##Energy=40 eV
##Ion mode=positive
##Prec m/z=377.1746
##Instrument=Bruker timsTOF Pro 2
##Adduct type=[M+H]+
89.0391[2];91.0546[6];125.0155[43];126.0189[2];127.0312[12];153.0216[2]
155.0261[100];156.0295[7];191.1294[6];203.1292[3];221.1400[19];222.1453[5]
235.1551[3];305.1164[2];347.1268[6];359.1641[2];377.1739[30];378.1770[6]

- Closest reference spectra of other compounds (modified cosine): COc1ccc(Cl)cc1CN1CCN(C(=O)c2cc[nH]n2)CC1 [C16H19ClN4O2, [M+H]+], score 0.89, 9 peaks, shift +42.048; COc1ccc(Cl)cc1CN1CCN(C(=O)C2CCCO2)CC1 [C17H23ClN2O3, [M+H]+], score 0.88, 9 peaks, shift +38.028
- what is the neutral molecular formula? C19H25ClN4O2
- SMILES: COc1ccc(Cl)cc1CN(C)c1cc(N2CCCC(CO)C2)ncn1
